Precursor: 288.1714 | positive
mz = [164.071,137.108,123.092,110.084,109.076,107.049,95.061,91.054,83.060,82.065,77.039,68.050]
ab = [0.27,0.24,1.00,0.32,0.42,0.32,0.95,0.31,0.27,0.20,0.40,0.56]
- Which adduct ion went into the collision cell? [M+H]+
- So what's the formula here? C16H21N3O2
- Calculated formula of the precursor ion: C16H22N3O2+
- Note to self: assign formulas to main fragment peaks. 123.092 C7H11N2+; 109.076 C6H9N2+; 95.061 C5H7N2+
- Assign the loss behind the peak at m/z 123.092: C9H11NO2
- Can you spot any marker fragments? 77.039 = phenyl
- Structure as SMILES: Cc1cc(C(=O)O)ccc1NCc1cn(C)nc1C(C)C
- Structure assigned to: 3-methyl-4-({[1-methyl-3-(propan-2-yl)-1H-pyrazol-4-yl]methyl}amino)benzoic acid
- Which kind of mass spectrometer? Bruker timsTOF Pro 2
- Collision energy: 60 eV
- CCS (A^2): 177.9
